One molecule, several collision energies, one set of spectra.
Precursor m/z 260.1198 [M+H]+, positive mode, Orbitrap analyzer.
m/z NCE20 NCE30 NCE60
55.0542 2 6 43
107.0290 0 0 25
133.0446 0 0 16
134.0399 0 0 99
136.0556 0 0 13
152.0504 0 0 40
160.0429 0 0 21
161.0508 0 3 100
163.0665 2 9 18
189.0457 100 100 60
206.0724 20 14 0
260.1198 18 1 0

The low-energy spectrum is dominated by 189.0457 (C10H6FN2O+), the high-energy spectrum by 161.0508 (C9H6FN2+).
Question: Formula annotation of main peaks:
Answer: 206.0724 C10H9FN3O+; 189.0457 C10H6FN2O+; 163.0665 C9H8FN2+; 161.0508 C9H6FN2+; 160.0429 C9H5FN2+; 152.0504 C8H7FNO+; 136.0556 C8H7FN+; 134.0399 C8H5FN+
Question: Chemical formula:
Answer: C14H14FN3O
Question: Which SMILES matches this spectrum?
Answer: O=C(NCC1CC1)c1cc(-c2ccn[nH]2)ccc1F
